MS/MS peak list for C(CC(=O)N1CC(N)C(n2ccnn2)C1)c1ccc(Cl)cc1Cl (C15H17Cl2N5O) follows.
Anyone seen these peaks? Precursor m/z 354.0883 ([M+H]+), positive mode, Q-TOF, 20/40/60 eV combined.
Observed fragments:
(85.076 : 100) C4H9N2+
(354.089 : 47) C15H18Cl2N5O+
(285.056 : 24) C13H15Cl2N2O+
(68.050 : 21) C4H6N+
(158.977 : 20) C7H5Cl2+
(126.103 : 19)
(172.993 : 18) C8H7Cl2+
(137.016 : 10) C8H6Cl+
(83.060 : 7) C4H7N2+
Ion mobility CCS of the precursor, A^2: 172.0
